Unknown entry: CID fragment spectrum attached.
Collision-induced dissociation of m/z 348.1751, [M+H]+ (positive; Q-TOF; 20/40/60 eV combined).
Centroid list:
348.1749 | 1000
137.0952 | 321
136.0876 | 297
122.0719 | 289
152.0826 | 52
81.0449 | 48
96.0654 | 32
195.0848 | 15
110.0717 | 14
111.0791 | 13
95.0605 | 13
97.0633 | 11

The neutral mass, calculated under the [M+H]+ assumption, is 348.1751 - 1.0073 = 347.1678 Da.
Of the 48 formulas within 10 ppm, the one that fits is C18H25N3O2S (+3.1 ppm, RDBE 8).
Interpreting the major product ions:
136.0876 C7H10N3+, loss of C11H16O2S
122.0719 C6H8N3+, loss of C12H18O2S
81.0449 C4H5N2+, loss of C14H21NO2S
Fragments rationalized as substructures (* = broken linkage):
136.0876 *Cc1nnc(C2CC2)n1C
122.0719 *c1nnc(C2CC2)n1C
Assigned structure Cc1ccc(C(C)(C)C)cc1S(=O)(=O)Cc1nnc(C2CC2)n1C; molecular formula C18H25N3O2S.
